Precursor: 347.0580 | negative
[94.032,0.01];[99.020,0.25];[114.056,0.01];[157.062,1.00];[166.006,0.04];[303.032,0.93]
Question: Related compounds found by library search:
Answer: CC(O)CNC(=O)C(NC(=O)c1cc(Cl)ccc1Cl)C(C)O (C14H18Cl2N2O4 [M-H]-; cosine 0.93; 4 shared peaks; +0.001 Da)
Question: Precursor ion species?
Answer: [M-H]-
Question: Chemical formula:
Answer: C14H18Cl2N2O4
Question: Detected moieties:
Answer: amide; alcohol; benzene ring; aryl chloride
Question: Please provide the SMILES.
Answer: CC(CO)NC(=O)C(NC(=O)c1cc(Cl)ccc1Cl)C(C)O
Question: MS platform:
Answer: Bruker timsTOF Pro 2
Question: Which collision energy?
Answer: stepped 20/40/60 eV
Question: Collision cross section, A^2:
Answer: 177.4
